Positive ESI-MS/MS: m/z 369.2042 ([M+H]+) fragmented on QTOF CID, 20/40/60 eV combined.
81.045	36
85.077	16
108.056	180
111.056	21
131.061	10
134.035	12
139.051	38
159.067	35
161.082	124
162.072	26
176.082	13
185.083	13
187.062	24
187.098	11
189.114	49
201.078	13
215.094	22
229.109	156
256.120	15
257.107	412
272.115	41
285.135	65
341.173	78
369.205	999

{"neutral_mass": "368.1961", "formula": "C19H24N6O2", "fragments": "341.173 C17H21N6O2+, 229.109 C12H13N4O+, 189.114 C10H13N4+, 161.082 C8H9N4+, 159.067 C8H7N4+, 139.051 C6H7N2O2+, 108.056 C5H6N3+, 81.045 C4H5N2+", "rdbe": "11", "smiles": "CCCc1noc(CCCC(=O)Nc2ccc3nnc(C4CCC4)n3c2)n1", "name": "N-{3-cyclobutyl-[1,2,4]triazolo[4,3-a]pyridin-6-yl}-4-(3-propyl-1,2,4-oxadiazol-5-yl)butanamide"}
